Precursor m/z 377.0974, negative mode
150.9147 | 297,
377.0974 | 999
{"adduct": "[M+Cl]-", "candidate_formulas": "C10H20F2N6O3S (-1.7 ppm), C11H24FN4O3PS (-3.2 ppm), C18H16F2N4O (-3.6 ppm), C12H20F6O4 (+4.2 ppm); 35 CHNOPSFCl formulas within 5 ppm", "formula": "C18H16F2N4O", "instrument": "Orbitrap ID-X", "collision_energy": "stepped or merged NCE 15/20/60"}
